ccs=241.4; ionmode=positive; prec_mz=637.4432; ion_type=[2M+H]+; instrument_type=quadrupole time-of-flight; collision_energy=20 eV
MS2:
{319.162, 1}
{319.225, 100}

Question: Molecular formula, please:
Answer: C16H26N6O
